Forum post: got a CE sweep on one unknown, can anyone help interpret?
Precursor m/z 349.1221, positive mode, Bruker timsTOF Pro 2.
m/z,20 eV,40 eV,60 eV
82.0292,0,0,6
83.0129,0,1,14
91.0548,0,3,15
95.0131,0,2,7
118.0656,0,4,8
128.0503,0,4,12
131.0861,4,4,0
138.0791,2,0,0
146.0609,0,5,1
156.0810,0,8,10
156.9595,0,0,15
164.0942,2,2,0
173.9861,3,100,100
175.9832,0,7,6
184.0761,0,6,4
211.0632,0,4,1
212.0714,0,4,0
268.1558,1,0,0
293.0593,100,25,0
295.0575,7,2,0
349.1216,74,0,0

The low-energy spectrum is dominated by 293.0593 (C13H13N2O4S+), the high-energy spectrum by 173.9861 (C5H4NO4S+).
So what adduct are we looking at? [M+H]+. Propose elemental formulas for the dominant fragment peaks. 293.0593 C13H13N2O4S+, 173.9861 C5H4NO4S+, 156.9595 C5HO4S+, 156.0810 C11H10N+, 128.0503 C9H6N+, 91.0548 C7H7+. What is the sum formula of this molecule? C17H20N2O4S. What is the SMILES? CC(C)(C)c1ccc2c(c1)CCN2C(=O)c1coc(S(N)(=O)=O)c1.
